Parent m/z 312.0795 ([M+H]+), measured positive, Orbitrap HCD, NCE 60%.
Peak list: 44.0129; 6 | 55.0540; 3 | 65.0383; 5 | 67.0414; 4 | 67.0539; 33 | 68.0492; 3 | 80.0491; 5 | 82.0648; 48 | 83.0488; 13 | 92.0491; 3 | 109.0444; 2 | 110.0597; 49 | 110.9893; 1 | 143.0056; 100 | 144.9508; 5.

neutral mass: 311.0724
precursor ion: C15H16ClFNO3+
fragments: 143.0056 C7H5ClF+; 110.0597 C6H8NO+; 82.0648 C5H8N+
formula: C15H15ClFNO3
rdbe: 8
groups: amide, methoxy, benzene ring, furan, aryl fluoride, aryl chloride
smiles: C(=O)(Cc1c(F)cccc1Cl)NCC(OC)c1ccco1
